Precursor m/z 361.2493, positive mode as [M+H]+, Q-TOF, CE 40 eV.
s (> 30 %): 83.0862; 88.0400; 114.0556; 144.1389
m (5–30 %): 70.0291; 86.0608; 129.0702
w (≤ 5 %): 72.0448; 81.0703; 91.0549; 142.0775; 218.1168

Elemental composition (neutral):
C21H32N2O3
Please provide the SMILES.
CC(C)CC1COCCN1C(=O)NCC1(c2ccccc2)CCOCC1
